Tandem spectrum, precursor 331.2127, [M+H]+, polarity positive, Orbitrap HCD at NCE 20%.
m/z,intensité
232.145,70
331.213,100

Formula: C18H26N4O2
Precursor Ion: C18H27N4O2+
Fragments: 232.145 C13H18N3O+
Groups: amide, tertiary amine, pyrrolidine
Smiles: O=C(CN1CC2CCCC2(c2nnc(C3CC3)o2)C1)NCC1CC1
